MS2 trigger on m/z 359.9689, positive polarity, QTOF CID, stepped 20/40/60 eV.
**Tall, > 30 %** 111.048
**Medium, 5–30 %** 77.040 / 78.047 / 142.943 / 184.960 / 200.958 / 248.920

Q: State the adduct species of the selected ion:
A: [M+H]+
Q: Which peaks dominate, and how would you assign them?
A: 248.920 C7H6BrO3S+, 184.960 C7H6BrO+, 78.047 C6H6+
Q: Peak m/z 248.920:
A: C7H6BrO3S+
Q: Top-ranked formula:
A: C13H11BrFNO3S
Q: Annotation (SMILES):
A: COc1cc(S(=O)(=O)Nc2ccc(F)cc2)ccc1Br
